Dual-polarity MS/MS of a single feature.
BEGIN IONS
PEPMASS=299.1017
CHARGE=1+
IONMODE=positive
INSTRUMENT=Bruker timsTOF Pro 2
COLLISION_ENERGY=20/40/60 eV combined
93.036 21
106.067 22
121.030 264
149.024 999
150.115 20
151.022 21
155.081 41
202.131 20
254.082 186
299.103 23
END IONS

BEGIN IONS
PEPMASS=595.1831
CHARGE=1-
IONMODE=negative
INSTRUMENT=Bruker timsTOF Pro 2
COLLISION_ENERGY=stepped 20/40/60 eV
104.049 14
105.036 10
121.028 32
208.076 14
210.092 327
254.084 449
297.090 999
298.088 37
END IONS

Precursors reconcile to 298.0944 from 299.1017 as [M+H]+; 298.0952 from 595.1831 as [2M-H]-.
Formula	C16H14N2O4
Fragments	from the [M+H]+ precursor, 254.082 C15H12NO3+, 149.024 C8H5O3+, 121.030 C7H5O2+
Smiles	NC(=O)C(NC(=O)c1ccc(C(=O)O)cc1)c1ccccc1
